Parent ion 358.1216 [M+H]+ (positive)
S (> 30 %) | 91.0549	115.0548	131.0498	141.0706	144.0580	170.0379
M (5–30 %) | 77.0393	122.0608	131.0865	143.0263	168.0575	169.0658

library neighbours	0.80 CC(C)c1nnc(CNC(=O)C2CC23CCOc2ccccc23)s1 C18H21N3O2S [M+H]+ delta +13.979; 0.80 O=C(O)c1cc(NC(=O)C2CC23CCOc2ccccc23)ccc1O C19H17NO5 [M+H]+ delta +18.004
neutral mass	357.1132
candidate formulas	C20H20ClNO3 (+3.2 ppm), C21H15N3O3 (+8.4 ppm), C19H17F2N3S (+9.0 ppm); 87 CHNOPSFCl formulas within 10 ppm
formula	C20H20ClNO3
precursor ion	C20H21ClNO3+
fragments	170.0379 C8H9ClNO+; 169.0658 C12H9O+; 144.0580 C7H11ClN+; 141.0706 C11H9+; 131.0498 C9H7O+; 115.0548 C9H7+; 91.0549 C7H7+; 77.0393 C6H5+
diagnostic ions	77.0393 = phenyl
smiles	COc1cc(Cl)c(NC(=O)C2CC23CCOc2ccccc23)cc1C
instrument	Bruker timsTOF Pro 2
collision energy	60 eV
ccs	182.0
